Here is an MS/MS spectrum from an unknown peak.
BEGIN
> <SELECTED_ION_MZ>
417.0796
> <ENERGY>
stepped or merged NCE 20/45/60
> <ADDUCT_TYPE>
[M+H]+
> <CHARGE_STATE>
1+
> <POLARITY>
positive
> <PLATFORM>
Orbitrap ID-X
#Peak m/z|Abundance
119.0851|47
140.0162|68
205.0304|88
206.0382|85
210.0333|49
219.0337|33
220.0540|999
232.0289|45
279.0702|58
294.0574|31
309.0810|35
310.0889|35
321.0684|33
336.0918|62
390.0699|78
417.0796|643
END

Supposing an [M+H]+ ion, M works out to 417.0796 - 1.0073 = 416.0723 Da.
143 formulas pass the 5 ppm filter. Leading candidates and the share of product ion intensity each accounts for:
C13H12F3N8O3P +0.3 ppm, 96%
C17H16N6O3S2 -0.5 ppm, 97%
C11H15F3N6O6S -0.6 ppm, 100%
C15H18FN4O5PS +0.9 ppm, 98%
Tie-break: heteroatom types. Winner C17H16N6O3S2 (-0.5 ppm, RDBE 13); runner-up C11H15F3N6O6S needs more element kinds.
Sub-formulas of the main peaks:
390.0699 C16H16N5O3S2+, loss of hydrogen cyanide (CHN)
336.0918 C17H14N5OS+, loss of H3NO2S
310.0889 C16H14N4OS+, loss of CH3N2O2S
309.0810 C16H13N4OS+, loss of CH4N2O2S
279.0702 C15H11N4S+, loss of C2H6N2O3S
232.0289 C9H6N5OS+, loss of C8H11NO2S
206.0382 C9H8N3OS+, loss of C8H9N3O2S
205.0304 C9H7N3OS+, loss of C8H10N3O2S
140.0162 C6H6NOS+, loss of C11H11N5O2S
Parts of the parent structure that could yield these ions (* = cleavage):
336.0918 *c1ccc(Nc2ncc3c(n2)N(C)c2ccsc2C(=O)N3C)cc1
What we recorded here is XMU-MP-1, with formula C17H16N6O3S2 and SMILES S(N)(=O)(=O)c1ccc(Nc2ncc3c(n2)N(C)c2ccsc2C(=O)N3C)cc1.
